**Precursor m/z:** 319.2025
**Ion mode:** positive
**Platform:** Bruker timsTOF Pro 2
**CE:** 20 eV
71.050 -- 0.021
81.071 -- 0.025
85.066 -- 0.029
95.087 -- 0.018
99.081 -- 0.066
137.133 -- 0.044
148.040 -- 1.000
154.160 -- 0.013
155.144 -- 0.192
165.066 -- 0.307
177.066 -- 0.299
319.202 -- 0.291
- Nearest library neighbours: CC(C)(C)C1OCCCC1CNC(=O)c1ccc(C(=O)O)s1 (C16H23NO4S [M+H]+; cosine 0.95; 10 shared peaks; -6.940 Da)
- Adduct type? [M+H]+
- Formula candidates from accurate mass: C18H26N2O3 (+2.8 ppm), C16H28F2N2S (+3.4 ppm), C13H24F2N6O (-8.6 ppm); 18 CHNOPSFCl formulas within 10 ppm
- Formula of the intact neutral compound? C18H26N2O3
- Main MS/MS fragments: 177.066 C9H9N2O2+; 165.066 C8H9N2O2+; 155.144 C10H19O+; 148.040 C8H6NO2+; 99.081 C6H11O+
- Structure, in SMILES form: CC(C)(C)C1OCCCC1CNC(=O)c1ccc(C(N)=O)cc1
